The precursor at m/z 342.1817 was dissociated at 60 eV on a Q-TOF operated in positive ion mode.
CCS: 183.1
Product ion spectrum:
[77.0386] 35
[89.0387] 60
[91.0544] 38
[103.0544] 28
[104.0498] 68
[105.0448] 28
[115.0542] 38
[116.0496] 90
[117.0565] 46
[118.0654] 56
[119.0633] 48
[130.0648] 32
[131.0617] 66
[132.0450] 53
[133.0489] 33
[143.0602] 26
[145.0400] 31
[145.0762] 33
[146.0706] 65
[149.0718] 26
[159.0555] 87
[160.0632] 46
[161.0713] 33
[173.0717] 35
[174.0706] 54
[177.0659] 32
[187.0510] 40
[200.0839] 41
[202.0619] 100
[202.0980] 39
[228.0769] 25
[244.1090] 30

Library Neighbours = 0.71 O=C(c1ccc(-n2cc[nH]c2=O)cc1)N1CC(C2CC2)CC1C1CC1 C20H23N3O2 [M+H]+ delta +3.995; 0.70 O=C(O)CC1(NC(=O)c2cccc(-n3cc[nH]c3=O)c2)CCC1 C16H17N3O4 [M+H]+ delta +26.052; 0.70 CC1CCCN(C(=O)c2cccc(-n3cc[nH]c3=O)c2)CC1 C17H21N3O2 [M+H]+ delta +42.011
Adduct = [M+H]+
Candidate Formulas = C19H23N3O3 (+1.4 ppm), C13H24N7O2P (+4.4 ppm), C15H29ClFNO4 (-7.3 ppm); 43 CHNOPSFCl formulas within 10 ppm
Formula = C19H23N3O3
Precursor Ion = C19H24N3O3+
Fragments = 202.0619 C10H8N3O2+; 159.0555 C9H7N2O+; 146.0706 C8H8N3+; 131.0617 C8H7N2+; 104.0498 C7H6N+
Smiles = Cc1noc2nc(C3CC3)cc(C(=O)N3CCOC4CCCCC43)c12
Name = 4-{6-cyclopropyl-3-methyl-[1,2]oxazolo[5,4-b]pyridine-4-carbonyl}-octahydro-2H-1,4-benzoxazine
